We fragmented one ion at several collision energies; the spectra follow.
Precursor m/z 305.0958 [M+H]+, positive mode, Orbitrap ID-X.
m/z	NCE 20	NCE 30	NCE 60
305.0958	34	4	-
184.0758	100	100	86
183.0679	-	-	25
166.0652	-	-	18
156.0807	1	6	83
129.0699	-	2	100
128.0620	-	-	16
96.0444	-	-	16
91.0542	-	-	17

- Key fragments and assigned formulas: 184.0758 C12H10NO+; 183.0679 C12H9NO+; 166.0652 C12H8N+; 156.0807 C11H10N+; 96.0444 C5H6NO+
- Chemical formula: C15H16N2O3S
- What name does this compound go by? N-[(2-PHENOXYPYRIDIN-3-YL)METHYL]CYCLOPROPANESULFONAMIDE
- Give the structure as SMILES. O=S(=O)(NCc1cccnc1Oc1ccccc1)C1CC1
